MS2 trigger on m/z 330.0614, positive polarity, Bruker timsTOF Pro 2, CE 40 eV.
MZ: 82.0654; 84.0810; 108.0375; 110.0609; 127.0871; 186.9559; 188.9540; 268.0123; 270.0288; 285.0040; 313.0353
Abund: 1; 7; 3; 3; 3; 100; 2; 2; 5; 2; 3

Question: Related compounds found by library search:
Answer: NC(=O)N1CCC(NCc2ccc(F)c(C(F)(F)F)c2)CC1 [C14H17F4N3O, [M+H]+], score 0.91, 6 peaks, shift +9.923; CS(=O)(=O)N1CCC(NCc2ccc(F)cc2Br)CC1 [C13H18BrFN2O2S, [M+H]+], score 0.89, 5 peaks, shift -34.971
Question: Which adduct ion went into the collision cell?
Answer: [M+H]+
Question: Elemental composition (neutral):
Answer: C13H17BrFN3O
Question: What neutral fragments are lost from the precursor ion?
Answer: H3N (ammonia) to 313.0353
Question: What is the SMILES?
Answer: NC(=O)N1CCC(NCc2cc(Br)ccc2F)CC1
